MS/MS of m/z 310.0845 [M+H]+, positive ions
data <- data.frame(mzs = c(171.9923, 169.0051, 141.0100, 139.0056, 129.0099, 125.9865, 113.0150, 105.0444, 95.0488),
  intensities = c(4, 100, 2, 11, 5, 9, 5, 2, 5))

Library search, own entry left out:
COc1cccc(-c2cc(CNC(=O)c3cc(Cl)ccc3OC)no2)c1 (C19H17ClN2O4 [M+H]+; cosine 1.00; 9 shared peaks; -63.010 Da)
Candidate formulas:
C14H8FN7O (-0.7 ppm), C14H16FN3S2 (+0.8 ppm), C15H16ClNO4 (+1.4 ppm), C14H16NO5P (+2.0 ppm), C12H18F2NO2PS (+2.7 ppm); 27 CHNOPSFCl formulas within 5 ppm
Give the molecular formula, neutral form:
C15H16ClNO4
What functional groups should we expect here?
amide, methoxy, benzene ring, furan, aryl chloride
Elucidated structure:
COc1ccc(Cl)cc1C(=O)NCC(OC)c1ccco1
MS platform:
Orbitrap ID-X
Energy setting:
NCE 60%
